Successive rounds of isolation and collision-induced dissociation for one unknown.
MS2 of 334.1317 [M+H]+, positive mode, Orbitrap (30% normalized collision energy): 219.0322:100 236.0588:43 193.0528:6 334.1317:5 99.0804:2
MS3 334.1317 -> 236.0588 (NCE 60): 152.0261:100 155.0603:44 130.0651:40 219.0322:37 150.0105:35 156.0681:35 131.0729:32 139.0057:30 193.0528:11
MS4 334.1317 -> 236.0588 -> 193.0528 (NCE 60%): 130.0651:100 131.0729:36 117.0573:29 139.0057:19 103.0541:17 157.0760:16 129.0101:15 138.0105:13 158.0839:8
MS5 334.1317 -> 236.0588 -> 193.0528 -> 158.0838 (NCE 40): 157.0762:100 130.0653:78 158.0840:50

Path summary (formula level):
C17H21ClN3O2+ -(C6H10O)-> C11H11ClN3O+ -(CHNO)-> C10H10ClN2+ -(Cl)-> C10H10N2+
{"formula": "C17H20ClN3O2", "smiles": "Cc1c(C(=O)NC2(C)CCOCC2)cnn1-c1ccccc1Cl"}
